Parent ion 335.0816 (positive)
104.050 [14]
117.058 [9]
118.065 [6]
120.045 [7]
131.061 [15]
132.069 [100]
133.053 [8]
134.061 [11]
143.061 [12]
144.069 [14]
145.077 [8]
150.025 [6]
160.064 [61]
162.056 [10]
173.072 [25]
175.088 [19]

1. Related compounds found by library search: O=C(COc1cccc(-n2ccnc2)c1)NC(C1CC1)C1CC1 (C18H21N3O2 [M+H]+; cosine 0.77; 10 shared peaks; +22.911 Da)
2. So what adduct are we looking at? [M+H]+
3. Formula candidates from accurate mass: C14H11F5N2O2 (+0.8 ppm), C14H20ClFN2S2 (+0.8 ppm), C14H14N4O4S (+2.2 ppm), C11H18ClF3N2O2S (+4.1 ppm); 99 CHNOPSFCl formulas within 10 ppm
4. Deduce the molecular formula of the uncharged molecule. C14H14N4O4S
5. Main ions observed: 173.072 C10H9N2O+; 160.064 C9H8N2O+; 132.069 C8H8N2+
6. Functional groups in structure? sulfone, methoxy, benzene ring, imidazole
7. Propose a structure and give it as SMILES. COc1cccc(-n2ccnc2S(=O)(=O)Cc2noc(C)n2)c1
8. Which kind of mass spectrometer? Bruker timsTOF Pro 2
9. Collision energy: 60 eV
10. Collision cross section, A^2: 170.6
